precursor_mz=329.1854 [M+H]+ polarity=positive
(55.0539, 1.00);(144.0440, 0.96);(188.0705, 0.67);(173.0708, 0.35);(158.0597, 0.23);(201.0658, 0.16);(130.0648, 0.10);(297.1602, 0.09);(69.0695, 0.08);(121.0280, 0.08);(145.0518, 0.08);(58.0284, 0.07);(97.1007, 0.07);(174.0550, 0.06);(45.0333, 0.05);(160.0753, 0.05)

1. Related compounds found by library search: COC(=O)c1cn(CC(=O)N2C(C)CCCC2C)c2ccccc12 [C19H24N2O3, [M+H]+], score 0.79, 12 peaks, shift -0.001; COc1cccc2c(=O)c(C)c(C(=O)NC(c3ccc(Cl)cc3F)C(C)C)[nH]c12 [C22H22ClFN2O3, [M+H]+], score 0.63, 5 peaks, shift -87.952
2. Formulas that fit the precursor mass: C19H24N2O3 (-1.7 ppm), C12H30ClN4O2P (-4.2 ppm), C13H29ClN2O5 (+4.9 ppm); 19 CHNOPSFCl formulas within 5 ppm
3. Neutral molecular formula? C19H24N2O3
4. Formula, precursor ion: C19H25N2O3+
5. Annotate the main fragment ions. 188.0705 C11H10NO2+; 173.0708 C10H9N2O+; 158.0597 C10H8NO+; 144.0440 C9H6NO+; 55.0539 C4H7+
6. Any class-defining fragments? 130.0648 = indolylmethyl (quinolinium)
7. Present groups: ester, amide, methoxy, benzene ring, indole
8. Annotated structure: COC(=O)c1cn(CC(=O)NC2CCCCCC2)c2ccccc12
9. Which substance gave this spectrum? 1-Cycloheptylcarbamoylmethyl-1H-indole-3-carboxylic acid methyl ester
10. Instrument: Orbitrap ID-X
11. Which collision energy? NCE 60%
